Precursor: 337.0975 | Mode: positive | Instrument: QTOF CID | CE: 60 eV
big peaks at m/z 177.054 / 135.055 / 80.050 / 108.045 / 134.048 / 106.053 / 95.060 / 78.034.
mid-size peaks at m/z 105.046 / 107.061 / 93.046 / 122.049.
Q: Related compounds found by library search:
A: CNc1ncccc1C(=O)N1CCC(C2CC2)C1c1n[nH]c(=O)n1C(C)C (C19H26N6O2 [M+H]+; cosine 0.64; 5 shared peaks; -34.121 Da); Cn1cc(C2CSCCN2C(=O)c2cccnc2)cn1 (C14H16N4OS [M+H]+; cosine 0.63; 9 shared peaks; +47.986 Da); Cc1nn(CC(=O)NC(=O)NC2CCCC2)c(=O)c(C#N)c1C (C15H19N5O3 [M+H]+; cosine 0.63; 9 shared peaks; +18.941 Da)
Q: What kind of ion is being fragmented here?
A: [M+H]+
Q: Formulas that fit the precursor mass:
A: C15H22Cl2O4 (+2.1 ppm), C14H16N4O4S (+3.0 ppm), C13H19Cl2FN4O (-5.3 ppm), C16H20ClF3S (-7.2 ppm); 95 CHNOPSFCl formulas within 10 ppm
Q: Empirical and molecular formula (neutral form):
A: C14H16N4O4S
Q: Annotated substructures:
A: sulfonamide, pyridine, pyrimidine
Q: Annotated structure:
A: C=CCN(CC=C)S(=O)(=O)c1cnc2c(c1)c(=O)[nH]c(=O)n2C
